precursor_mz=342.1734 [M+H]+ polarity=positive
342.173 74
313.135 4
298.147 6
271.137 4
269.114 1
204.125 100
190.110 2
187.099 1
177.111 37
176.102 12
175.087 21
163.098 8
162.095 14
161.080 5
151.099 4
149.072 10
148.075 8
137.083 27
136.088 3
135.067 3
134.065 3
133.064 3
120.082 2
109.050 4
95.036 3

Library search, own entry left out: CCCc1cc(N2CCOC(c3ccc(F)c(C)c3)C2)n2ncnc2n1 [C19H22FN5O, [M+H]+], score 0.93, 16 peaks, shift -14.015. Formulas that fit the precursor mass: C18H20FN5O (+2.7 ppm), C13H23N7O2S (+8.0 ppm), C9H24ClN9O3 (-8.6 ppm), C12H25ClFN5O3 (+9.2 ppm); 37 CHNOPSFCl formulas within 10 ppm. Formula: C18H20FN5O. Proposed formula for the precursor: C18H21FN5O+. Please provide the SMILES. c1cccc(F)c1C1CN(c2cc(CCC)nc3ncnn23)CCO1. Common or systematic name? 2-(2-fluorophenyl)-4-{5-propyl-[1,2,4]triazolo[1,5-a]pyrimidin-7-yl}morpholine. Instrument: Bruker timsTOF Pro 2. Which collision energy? 40 eV. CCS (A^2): 182.2.
